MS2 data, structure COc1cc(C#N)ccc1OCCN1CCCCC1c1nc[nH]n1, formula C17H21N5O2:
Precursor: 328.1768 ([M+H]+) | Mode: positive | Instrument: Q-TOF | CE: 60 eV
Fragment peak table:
259.144(2) "C15H19N2O2+"
148.040(9) "C8H6NO2+"
146.024(8) "C8H4NO2+"
136.088(3) "C7H10N3+"
123.067(2) "C5H7N4+"
120.056(3) "C6H6N3+"
120.045(2) "C7H6NO+"
116.050(2) "C8H6N+"
111.104(12) "C7H13N+"
110.097(16) "C7H12N+"
108.056(3) "C5H6N3+"
96.081(32) "C6H10N+"
96.056(6) "C4H6N3+"
92.050(3) "C6H6N+"
83.073(100) "C5H9N+"
82.066(26) "C5H8N+"
Ion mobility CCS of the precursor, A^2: 177.8
